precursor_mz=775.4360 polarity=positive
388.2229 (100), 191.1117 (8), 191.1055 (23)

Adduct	[2M+H]+
Formula	C21H29N3O4
Fragments	388.2229 C21H30N3O4+, 191.1055 C12H15O2+
Rdbe	9
Smiles	C=CCc1cc(CNC(=O)N2CCCC3C(=O)N(C)CC32)cc(OC)c1OC
Instrument	Bruker timsTOF Pro 2
Collision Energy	20 eV
Ccs	263.8
